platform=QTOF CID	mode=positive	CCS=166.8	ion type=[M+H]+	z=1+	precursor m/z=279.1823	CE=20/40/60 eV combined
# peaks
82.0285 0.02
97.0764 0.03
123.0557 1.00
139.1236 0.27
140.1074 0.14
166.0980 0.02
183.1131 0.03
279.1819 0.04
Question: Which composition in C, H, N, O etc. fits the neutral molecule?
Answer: C14H22N4O2
Question: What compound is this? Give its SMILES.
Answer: Cc1c(C(=O)NCCN2CCCCCC2=O)cnn1C
